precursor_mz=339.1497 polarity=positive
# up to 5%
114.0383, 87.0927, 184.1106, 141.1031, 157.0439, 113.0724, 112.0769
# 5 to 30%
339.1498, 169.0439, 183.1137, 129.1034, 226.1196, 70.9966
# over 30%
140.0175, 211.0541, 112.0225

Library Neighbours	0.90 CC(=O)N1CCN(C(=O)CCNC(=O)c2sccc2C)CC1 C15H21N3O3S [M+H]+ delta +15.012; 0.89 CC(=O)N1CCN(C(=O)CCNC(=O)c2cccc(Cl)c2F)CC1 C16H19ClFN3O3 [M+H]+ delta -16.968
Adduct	[M+H]+
Formula	C15H22N4O3S
Precursor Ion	C15H23N4O3S+
Fragments	226.1196 C10H16N3O3+; 211.0541 C9H11N2O2S+; 183.1137 C9H15N2O2+; 169.0439 C7H9N2OS+; 140.0175 C6H6NOS+; 129.1034 C6H13N2O+; 114.0383 C5H8NS+; 112.0225 C5H6NS+
Groups	amide, piperazine, thiazole
Smiles	CC(=O)N1CCN(C(=O)CCNC(=O)c2sc(C)nc2C)CC1
Instrument	Bruker timsTOF Pro 2
Collision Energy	stepped 20/40/60 eV
Ccs	180.0
